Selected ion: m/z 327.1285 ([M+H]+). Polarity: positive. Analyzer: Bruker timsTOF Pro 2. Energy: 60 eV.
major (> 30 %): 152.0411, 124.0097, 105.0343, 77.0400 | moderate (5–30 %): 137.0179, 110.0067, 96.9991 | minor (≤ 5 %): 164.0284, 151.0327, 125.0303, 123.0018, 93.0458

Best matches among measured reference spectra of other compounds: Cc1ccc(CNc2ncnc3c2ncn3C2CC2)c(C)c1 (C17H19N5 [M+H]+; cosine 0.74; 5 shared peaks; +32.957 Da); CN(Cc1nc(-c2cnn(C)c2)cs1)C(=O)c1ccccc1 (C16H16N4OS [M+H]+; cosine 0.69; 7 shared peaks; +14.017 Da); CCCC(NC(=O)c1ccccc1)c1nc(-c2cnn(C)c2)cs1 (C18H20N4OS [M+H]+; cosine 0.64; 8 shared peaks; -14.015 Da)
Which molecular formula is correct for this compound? C17H18N4OS
Which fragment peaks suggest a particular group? 105.0343 = benzoyl; 77.0400 = phenyl
2D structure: CCn1cc(-c2csc(CN(C)C(=O)c3ccccc3)n2)cn1
